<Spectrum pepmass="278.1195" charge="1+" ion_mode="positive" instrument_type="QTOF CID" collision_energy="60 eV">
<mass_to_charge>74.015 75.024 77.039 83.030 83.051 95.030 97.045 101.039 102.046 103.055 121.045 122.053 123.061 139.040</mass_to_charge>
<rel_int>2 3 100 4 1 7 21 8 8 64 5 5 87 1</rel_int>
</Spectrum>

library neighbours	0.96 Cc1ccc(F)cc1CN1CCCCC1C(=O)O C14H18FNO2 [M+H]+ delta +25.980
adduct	[M+H]+
neutral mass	277.1114
candidate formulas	C15H16FNO3 (+2.9 ppm), C15H19NO2S (-5.1 ppm), C10H16F5NO2 (+7.6 ppm), C10H19N3O4S (+9.4 ppm); 21 CHNOPSFCl formulas within 10 ppm
formula	C15H16FNO3
precursor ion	C15H17FNO3+
groups	amide; alcohol; benzene ring; furan; aryl fluoride
smiles	Cc1ccc(CNC(=O)c2oc(CO)cc2C)cc1F
name	N-[(3-fluoro-4-methylphenyl)methyl]-5-(hydroxymethyl)-3-methylfuran-2-carboxamide
